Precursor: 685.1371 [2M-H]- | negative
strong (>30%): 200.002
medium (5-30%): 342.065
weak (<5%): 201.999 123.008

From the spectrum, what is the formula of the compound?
C14H17NO7S
What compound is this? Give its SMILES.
O=C(O)C1(CNS(=O)(=O)c2cccc3c2OCO3)CCOCC1
Which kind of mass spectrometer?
Bruker timsTOF Pro 2
Which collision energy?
60 eV
CCS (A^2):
252.1
